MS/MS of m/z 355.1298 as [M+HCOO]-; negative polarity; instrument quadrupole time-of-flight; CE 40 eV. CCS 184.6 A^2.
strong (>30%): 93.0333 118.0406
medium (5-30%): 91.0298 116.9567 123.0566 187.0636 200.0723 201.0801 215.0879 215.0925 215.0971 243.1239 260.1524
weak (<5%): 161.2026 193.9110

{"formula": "C18H18N2O3", "precursor_ion": "C19H19N2O5-", "fragments": "201.0801 C12H11NO2-, 200.0723 C12H10NO2-, 118.0406 C8H6O-, 93.0333 C6H5O-", "smiles": "NC(=O)c1cccc(C(=O)N2CCC(Oc3ccccc3)C2)c1"}
